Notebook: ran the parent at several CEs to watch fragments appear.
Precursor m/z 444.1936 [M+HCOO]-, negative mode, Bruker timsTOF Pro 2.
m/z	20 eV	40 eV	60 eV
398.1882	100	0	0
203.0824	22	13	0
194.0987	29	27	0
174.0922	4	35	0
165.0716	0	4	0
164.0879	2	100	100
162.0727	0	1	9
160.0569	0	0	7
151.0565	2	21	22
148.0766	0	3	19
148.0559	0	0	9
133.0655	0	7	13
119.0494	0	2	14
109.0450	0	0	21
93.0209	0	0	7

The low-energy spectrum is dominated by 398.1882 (C22H25FN3O3-), the high-energy spectrum by 164.0879 (C10H11FN-).
formula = C22H26FN3O3
smiles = Cc1cc(C2CN(C(=O)NCc3ccnc(OCC4CC4)c3)CCO2)ccc1F
name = N-{[2-(cyclopropylmethoxy)pyridin-4-yl]methyl}-2-(4-fluoro-3-methylphenyl)morpholine-4-carboxamide
